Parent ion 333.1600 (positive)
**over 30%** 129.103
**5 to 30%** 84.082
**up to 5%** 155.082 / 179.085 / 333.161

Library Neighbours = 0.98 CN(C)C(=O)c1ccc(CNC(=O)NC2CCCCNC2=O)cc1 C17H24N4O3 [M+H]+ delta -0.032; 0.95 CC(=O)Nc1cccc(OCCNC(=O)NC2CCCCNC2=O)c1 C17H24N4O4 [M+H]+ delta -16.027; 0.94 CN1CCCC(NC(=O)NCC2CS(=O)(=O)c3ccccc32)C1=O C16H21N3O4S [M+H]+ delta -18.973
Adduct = [M+H]+
Neutral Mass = 332.1518
Formula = C13H24N4O4S
Fragments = 129.103 C6H13N2O+; 84.082 C5H10N+
Groups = lactam; sulfonamide; urea; piperidine
Smiles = CS(=O)(=O)N1CCC(NC(=O)NC2CCCCNC2=O)CC1
Instrument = Bruker timsTOF Pro 2
Collision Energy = 20 eV
